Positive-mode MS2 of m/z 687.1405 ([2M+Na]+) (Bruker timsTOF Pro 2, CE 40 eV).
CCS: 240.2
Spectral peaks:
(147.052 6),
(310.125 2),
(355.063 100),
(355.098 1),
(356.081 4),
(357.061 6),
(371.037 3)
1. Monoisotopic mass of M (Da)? 332.0743
2. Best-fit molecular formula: C15H13FN4O2S
3. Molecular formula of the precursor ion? C30H26F2N8NaO4S2+
4. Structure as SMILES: N#Cc1cc(F)ccc1CSc1nnc(CN2CCCC2=O)o1
